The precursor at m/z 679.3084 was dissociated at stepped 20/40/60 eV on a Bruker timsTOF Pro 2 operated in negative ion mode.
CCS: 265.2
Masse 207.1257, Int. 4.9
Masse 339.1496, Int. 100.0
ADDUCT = [2M-H]-
FORMULA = C15H24N4O3S
FRAGMENTS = 339.1496 C15H23N4O3S-, 207.1257 C10H15N4O-
GROUPS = lactam, sulfonamide, imidazole
SMILES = C1(CNS(=O)(=O)CCC2CC2)CC(=O)N(C)C1c1nccn1C
